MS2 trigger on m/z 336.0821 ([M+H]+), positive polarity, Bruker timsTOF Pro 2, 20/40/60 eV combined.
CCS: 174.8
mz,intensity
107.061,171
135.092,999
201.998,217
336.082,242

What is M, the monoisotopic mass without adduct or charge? 335.0746
Best-matching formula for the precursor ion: C14H19BrN5+
What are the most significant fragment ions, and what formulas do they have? 201.998 C6H9BrN3+, 135.092 C8H11N2+, 107.061 C6H7N2+
Formula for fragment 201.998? C6H9BrN3+
Identify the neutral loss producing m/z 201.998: C8H10N2
From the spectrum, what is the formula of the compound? C14H18BrN5
From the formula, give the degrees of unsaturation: 8
Does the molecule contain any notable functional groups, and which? pyrazole, pyrimidine, aryl bromide
Which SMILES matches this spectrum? Cc1nc(C)c(Br)c(NCc2cnn3c2CCCC3)n1
